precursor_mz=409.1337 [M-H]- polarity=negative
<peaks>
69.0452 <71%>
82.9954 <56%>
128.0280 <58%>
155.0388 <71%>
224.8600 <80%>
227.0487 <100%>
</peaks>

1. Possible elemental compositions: C13H18N10O6 (-0.2 ppm), C21H22N4O3S (-0.7 ppm), C18H23FN4O4S (-3.5 ppm); 86 CHNOPSFCl formulas within 5 ppm
2. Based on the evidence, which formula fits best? C21H22N4O3S
3. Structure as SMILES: CCn1c(CNC(=O)c2ccc(OC)cc2)nnc1SCC(=O)c1ccccc1
4. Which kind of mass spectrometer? Orbitrap ID-X
5. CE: NCE 60
